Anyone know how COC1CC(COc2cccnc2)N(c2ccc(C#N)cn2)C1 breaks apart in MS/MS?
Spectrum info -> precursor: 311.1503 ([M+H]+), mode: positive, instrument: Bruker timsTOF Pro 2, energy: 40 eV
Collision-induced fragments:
156.0667:40 216.1120:100 257.0715:6 267.0713:5 294.1092:5
